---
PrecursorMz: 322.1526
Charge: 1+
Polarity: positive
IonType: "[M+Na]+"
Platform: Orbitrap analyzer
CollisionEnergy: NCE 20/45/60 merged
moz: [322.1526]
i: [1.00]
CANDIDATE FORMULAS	C17H21N3O2 (0.0 ppm), C14H25ClF3N (+2.1 ppm), C12H22ClN7 (+2.9 ppm), C12H24F3N3S (-3.1 ppm), C14H22FN3O3 (-3.8 ppm); 11 CHNOPSFCl formulas within 5 ppm
FORMULA	C17H21N3O2
